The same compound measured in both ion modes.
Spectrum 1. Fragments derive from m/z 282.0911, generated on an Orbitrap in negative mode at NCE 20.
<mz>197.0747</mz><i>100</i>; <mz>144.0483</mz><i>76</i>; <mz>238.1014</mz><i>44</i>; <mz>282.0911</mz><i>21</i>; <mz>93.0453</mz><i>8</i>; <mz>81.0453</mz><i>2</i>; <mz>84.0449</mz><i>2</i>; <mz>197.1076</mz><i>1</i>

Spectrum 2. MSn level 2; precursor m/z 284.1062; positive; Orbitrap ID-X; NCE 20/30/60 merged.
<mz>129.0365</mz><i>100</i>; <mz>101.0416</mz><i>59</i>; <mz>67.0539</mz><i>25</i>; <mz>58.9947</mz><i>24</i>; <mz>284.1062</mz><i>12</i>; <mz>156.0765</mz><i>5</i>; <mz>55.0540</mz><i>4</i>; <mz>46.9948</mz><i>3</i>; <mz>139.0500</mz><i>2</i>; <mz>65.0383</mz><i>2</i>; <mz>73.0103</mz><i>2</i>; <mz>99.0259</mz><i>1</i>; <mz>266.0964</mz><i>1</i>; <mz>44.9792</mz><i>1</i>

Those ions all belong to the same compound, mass 283.0984 from 282.0911 as [M-H]-, 283.0989 from 284.1062 as [M+H]+.
Q: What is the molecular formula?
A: C12H17N3O3S
Q: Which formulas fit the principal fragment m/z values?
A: from the [M-H]- precursor, 238.1014 C11H16N3OS-, 144.0483 C6H10NOS-, 93.0453 C5H5N2-
Q: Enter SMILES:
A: O=C(O)c1cc(CCNC(=O)C2CCSCC2)[nH]n1
